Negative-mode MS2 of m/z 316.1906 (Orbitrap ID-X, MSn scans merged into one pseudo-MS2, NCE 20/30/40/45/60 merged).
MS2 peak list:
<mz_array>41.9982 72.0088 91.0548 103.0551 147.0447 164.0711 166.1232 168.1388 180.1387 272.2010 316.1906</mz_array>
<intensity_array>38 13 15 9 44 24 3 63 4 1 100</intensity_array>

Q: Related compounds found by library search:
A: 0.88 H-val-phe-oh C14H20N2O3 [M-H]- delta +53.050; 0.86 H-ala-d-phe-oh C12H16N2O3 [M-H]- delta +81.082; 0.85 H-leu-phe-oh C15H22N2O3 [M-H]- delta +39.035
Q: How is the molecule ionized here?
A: [M-H]-
Q: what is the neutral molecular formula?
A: C19H27NO3
Q: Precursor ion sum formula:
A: C19H26NO3-
Q: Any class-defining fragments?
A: 41.9982 = cyanate
Q: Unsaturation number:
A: 7
Q: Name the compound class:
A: Amino acids, peptides, and analogues
Q: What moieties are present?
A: carboxylic acid, amide, benzene ring
Q: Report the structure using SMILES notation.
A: CC(C)C1CCC(C(=O)NC(Cc2ccccc2)C(=O)O)CC1
Q: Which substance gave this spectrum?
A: nateglinide
